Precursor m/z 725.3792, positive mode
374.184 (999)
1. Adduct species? [2M+Na]+
2. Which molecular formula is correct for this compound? C21H25N3O2
3. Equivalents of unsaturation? 11
4. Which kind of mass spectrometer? Bruker timsTOF Pro 2
5. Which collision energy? 40 eV
6. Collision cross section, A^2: 282.6
